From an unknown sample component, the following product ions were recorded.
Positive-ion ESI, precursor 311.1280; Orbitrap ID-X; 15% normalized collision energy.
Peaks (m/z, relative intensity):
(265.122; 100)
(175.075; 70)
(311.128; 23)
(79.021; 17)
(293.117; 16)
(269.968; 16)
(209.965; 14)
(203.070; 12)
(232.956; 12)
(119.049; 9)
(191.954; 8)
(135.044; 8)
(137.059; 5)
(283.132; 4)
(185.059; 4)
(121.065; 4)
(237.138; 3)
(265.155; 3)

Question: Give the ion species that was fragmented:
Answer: [M+H-H2O]+
Question: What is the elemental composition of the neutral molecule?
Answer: C19H20O5
Question: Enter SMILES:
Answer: COc1ccccc1C(=O)C(CCC(=O)O)c1ccccc1OC
Question: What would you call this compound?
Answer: 4,5-bis(2-methoxyphenyl)-5-oxopentanoic acid
